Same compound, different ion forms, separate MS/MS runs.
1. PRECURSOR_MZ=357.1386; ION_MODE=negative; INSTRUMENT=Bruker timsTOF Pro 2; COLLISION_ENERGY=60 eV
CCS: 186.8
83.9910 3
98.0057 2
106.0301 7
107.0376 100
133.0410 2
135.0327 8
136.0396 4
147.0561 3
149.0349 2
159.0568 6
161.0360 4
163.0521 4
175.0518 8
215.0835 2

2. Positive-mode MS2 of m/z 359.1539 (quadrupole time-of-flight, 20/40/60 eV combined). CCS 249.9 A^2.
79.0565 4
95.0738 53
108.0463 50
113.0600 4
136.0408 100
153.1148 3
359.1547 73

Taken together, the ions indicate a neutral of 358.1459 from 357.1386 as [M-H]-; 358.1466 from 359.1539 as [M+H]+.
{"formula": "C18H22N4O2S", "fragments": "from the [M-H]- precursor, 175.0518 C9H7N2O2-; 161.0360 C8H5N2O2-; 159.0568 C9H7N2O-; 136.0396 C7H6NO2-; 106.0301 C6H4NO-", "name": "N-{6-azaspiro[2.5]octan-1-yl}-4-methyl-6-oxo-N-[(1,3-thiazol-2-yl)methyl]-1,6-dihydropyridine-3-carboxamide", "smiles": "Cc1cc(=O)[nH]cc1C(=O)N(Cc1nccs1)C1CC12CCNCC2"}
